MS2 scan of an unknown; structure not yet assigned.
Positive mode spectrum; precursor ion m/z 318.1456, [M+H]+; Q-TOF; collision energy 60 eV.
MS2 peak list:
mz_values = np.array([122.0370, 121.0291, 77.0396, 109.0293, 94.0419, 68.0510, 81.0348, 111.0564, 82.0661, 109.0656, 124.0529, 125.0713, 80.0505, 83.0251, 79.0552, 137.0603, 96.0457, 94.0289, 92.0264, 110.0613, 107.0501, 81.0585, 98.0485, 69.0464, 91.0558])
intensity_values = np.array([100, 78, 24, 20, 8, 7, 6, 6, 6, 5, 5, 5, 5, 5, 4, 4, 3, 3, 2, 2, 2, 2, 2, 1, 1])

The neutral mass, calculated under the [M+H]+ assumption, is 318.1456 - 1.0073 = 317.1383 Da.
formula_candidates=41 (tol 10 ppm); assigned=C16H19N3O4; error=+2.4 ppm; rdbe=9
Sub-formulas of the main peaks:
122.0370 C5H4N3O+, loss of C11H16O3
121.0291 C7H5O2+, loss of C9H15N3O2
109.0293 C6H5O2+, loss of C10H15N3O2
94.0419 C4H4N3+, loss of C12H16O4
77.0396 C6H5+, loss of C10H15N3O4; phenyl
Identified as COc1ccccc1OCC(=O)N1CCC(c2nc(C)no2)C1 (molecular formula C16H19N3O4).
